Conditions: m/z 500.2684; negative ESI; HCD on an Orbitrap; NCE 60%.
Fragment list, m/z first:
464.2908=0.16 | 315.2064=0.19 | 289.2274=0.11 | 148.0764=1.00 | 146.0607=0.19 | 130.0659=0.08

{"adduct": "[M+Cl]-", "neutral_mass": "465.2991", "precursor_ion": "C28H39ClN3O3-", "fragments": "464.2908 C28H38N3O3-; 315.2064 C19H27N2O2-; 289.2274 C18H29N2O-; 148.0764 C9H10NO-; 146.0607 C9H8NO-; 130.0659 C9H8N-", "neutral_losses": "ClH (hydrogen chloride) to 464.2908", "formula": "C28H39N3O3", "rdbe": "11", "class": "Organoheterocyclic compounds > Piperidines > Phenylpiperidines", "groups": "amide; phenol; secondary amine; tertiary amine; benzene ring; piperidine", "name": "JDTic", "smiles": "CC(C)C(CN1CCC(C)(c2cccc(O)c2)C(C)C1)NC(=O)C1Cc2ccc(O)cc2CN1"}
